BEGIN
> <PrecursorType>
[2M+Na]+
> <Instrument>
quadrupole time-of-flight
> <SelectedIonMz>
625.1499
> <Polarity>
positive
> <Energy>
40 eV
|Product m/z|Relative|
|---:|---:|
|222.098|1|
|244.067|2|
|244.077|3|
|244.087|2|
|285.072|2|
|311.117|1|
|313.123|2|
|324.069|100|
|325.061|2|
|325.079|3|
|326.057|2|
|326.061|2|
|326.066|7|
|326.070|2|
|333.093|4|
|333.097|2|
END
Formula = C13H19NO3S2
Fragments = 324.069 C13H19NNaO3S2+
Groups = amide; sulfone; thiophene
Smiles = c1cc(C)sc1C(=O)NC1CCCC(S(C)(=O)=O)C1
